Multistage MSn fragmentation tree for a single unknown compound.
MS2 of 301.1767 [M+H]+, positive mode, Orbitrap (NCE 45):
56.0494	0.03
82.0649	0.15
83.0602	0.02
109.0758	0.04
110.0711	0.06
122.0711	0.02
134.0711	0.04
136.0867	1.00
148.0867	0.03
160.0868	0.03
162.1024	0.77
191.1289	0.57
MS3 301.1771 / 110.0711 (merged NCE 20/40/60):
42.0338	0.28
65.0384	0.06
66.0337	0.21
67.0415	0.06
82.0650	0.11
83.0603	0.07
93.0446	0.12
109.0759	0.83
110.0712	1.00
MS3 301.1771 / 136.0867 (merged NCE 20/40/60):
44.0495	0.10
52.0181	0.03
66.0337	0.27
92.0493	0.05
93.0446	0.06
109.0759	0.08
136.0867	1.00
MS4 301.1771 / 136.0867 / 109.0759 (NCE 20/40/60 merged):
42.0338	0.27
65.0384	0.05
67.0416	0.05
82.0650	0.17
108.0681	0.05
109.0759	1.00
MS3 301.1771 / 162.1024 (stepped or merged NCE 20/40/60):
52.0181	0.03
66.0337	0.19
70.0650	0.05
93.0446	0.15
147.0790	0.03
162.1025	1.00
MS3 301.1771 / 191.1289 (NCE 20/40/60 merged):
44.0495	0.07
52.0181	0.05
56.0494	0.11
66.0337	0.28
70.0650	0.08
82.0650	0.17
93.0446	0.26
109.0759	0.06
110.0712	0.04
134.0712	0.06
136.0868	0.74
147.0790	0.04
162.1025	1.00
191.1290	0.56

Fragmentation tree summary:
C15H21N6O+, minus C10H13N3O gives C5H8N3+
C15H21N6O+, minus C8H11N3O gives C7H10N3+, minus CHN gives C6H9N2+
C15H21N6O+, minus C6H9N3O gives C9H12N3+
C15H21N6O+, minus C5H6N2O gives C10H15N4+
1. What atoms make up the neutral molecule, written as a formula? C15H20N6O
2. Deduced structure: Cc1cc(N2CCN(Cc3nnc(C4CC4)o3)CC2)ncn1
